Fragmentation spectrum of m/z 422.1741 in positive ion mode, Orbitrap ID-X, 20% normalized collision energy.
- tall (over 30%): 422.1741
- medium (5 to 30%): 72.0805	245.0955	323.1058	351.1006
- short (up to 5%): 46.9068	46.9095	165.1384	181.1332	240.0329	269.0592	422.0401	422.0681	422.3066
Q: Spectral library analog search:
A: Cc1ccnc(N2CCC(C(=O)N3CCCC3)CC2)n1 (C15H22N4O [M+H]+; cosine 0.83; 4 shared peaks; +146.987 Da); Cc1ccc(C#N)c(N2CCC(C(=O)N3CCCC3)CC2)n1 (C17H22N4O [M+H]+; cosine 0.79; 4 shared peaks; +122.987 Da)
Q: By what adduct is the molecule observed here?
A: [M+H]+
Q: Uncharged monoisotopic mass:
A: 421.1671
Q: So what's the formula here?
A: C20H27N3O5S
Q: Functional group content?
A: amide; lactam; sulfonamide; benzene ring; piperidine; pyrrolidine
Q: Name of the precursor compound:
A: 2-ETHYL-6-{[4-(PYRROLIDINE-1-CARBONYL)PIPERIDIN-1-YL]SULFONYL}-3,4-DIHYDRO-2H-1,4-BENZOXAZIN-3-ONE
Q: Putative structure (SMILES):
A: CCC1Oc2ccc(S(=O)(=O)N3CCC(C(=O)N4CCCC4)CC3)cc2NC1=O
